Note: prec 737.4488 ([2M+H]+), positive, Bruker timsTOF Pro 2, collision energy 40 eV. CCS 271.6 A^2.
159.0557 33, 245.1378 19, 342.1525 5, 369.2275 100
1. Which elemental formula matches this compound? C21H28N4O2
2. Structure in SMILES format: Cn1cnc2cc(C(=O)N3CCN(C(=O)CC4CCCCC4)CC3)ccc21
3. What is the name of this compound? 2-cyclohexyl-1-[4-(1-methyl-1H-1,3-benzodiazole-5-carbonyl)piperazin-1-yl]ethan-1-one
